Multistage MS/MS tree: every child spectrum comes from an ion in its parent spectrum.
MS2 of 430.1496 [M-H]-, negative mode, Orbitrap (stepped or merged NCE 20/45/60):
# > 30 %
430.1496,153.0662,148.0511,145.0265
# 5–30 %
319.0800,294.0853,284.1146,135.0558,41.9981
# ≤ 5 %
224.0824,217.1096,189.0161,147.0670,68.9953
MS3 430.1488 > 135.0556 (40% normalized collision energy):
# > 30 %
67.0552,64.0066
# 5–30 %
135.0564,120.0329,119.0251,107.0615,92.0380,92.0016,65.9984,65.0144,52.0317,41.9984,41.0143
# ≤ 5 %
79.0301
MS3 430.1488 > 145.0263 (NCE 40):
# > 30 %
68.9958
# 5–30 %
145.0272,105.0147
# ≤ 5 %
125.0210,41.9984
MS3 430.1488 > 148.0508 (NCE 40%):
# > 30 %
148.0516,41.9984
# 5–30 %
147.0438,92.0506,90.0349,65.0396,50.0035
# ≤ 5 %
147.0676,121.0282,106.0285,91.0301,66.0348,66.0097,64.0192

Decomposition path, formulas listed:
C21H19F3N5O2- -(C14H12F3N3O)-> C7H7N2O-
C21H19F3N5O2- -(C14H15N5O2)-> C7H4F3-
C21H19F3N5O2- -(C14H13F3N2O)-> C7H6N3O-
formula	C21H20F3N5O2
smiles	CC(C)c1cc(=O)nc(-n2nc(C3CC3)cc2NC(=O)c2ccccc2C(F)(F)F)[nH]1
